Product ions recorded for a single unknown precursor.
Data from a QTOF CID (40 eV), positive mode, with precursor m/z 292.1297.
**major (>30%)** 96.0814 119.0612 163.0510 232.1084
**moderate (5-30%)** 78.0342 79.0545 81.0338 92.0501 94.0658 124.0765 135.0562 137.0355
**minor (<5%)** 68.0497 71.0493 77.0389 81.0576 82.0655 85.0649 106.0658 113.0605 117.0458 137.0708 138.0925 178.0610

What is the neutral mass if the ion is [M+H]+? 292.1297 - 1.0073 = 291.1224 Da.
A 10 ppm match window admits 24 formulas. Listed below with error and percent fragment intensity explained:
C14H17N3O4 +1.8 ppm, 88%
C12H19F2N3OS +2.5 ppm, 55%
C8H18N7O3P +5.3 ppm, 72%
C12H14FN7O -6.7 ppm, 68%
C14H18ClN5 -9.1 ppm, 49%
Scoring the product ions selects C14H17N3O4 (mass error +1.8 ppm, RDBE 8).
Reading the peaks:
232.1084 C12H14N3O2+, loss of C2H4O2
163.0510 C8H7N2O2+, loss of C6H11NO2
119.0612 C7H7N2+, loss of C7H11NO4
96.0814 C6H10N+, loss of C8H8N2O4
92.0501 C6H6N+, loss of C8H12N2O4
Annotated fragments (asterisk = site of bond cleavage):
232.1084 *C1(NCCn2c(=O)oc3cccnc32)CCC1
163.0510 *CCn1c(=O)oc2cccnc21
96.0814 *CCNC1(*)CCC1
The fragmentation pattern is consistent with COC(=O)C1(NCCn2c(=O)oc3cccnc32)CCC1, formula C14H17N3O4.
